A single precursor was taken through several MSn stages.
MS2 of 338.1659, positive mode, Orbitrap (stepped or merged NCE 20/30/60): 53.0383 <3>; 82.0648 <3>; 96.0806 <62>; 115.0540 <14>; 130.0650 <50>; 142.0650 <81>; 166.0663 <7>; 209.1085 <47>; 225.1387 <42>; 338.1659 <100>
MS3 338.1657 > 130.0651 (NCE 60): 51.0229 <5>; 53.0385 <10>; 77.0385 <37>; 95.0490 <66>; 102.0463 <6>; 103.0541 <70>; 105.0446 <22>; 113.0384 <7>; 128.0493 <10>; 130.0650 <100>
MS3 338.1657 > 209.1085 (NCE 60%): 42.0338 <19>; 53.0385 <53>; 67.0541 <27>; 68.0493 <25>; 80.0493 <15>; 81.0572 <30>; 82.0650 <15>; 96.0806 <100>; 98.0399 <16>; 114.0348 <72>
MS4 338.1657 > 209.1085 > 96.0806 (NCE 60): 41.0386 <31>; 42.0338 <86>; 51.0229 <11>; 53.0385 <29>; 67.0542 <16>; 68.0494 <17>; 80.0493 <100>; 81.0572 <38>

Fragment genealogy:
C20H21FN3O+ -(C11H13FN2O)-> C9H8N+
C20H21FN3O+ -(C9H7N)-> C11H14FN2O+ -(C5H4FNO)-> C6H10N+
Adduct	[M+H]+
Formula	C20H20FN3O
Smiles	Fc1ccc(OCC2CCN(Cc3ccnc4ccccc34)C2)nc1
